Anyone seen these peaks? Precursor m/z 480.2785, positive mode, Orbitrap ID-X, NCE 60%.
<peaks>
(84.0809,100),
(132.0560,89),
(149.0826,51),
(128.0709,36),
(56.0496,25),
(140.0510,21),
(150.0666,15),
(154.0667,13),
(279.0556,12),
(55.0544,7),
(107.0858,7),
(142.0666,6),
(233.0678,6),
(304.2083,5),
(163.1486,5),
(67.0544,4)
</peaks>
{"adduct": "[M+H]+", "formula": "C27H34FN5O2", "class": "Androstane steroids", "smiles": "CN1C(=O)C(F)=CC2(C)C3CCC4(C)C(C(=O)NCc5nc6ncccc6[nH]5)CCC4C3CCC12"}
